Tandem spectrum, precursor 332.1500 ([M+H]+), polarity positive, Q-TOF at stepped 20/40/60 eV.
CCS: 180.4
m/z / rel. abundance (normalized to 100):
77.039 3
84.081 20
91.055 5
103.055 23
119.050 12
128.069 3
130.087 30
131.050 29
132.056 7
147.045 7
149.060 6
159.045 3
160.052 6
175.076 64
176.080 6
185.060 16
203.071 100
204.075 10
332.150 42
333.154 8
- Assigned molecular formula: C18H21NO5
- Candidate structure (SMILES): O=C(O)C1CCCCN1C(=O)C1CC1c1ccc2c(c1)OCCO2
